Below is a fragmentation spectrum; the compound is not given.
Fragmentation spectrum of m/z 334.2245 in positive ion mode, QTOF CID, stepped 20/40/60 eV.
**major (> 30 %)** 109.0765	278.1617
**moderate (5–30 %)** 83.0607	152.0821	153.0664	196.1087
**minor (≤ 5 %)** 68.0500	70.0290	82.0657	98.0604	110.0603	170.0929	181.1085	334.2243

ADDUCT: [M+H]+
NEUTRAL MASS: 333.2165
PRECURSOR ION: C17H28N5O2+
FRAGMENTS: 278.1617 C13H20N5O2+; 196.1087 C9H14N3O2+; 153.0664 C7H9N2O2+; 109.0765 C6H9N2+; 83.0607 C4H7N2+
NEUTRAL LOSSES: C4H8 (butene) to 278.1617
FORMULA: C17H27N5O2
RDBE: 7
GROUPS: urea; pyrazole
NAME: 1-[1-(1-tert-butyl-3-methyl-1H-pyrazol-4-yl)ethyl]-3-[(3,5-dimethyl-1,2-oxazol-4-yl)methyl]urea
SMILES: c1(C)noc(C)c1CNC(=O)NC(C)c1cn(C(C)(C)C)nc1C
